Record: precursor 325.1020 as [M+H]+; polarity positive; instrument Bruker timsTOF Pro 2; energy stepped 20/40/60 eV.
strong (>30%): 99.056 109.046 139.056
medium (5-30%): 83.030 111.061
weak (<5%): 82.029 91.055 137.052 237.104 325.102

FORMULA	C15H17FN2O3S
SMILES	COc1ccc(F)cc1CSC(C)C(=O)Nc1cc(C)no1
NAME	2-{[(5-fluoro-2-methoxyphenyl)methyl]sulfanyl}-N-(3-methyl-1,2-oxazol-5-yl)propanamide
